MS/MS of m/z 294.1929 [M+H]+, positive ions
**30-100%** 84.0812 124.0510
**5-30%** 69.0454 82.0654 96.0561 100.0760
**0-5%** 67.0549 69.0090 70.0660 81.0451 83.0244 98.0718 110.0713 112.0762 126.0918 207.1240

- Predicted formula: C14H23N5O2
- Putative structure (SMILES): Cn1nccc1NC(=O)N1CCCC1CN1CCOCC1
- Instrument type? Bruker timsTOF Pro 2
- Collision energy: 60 eV
- CCS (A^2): 170.2
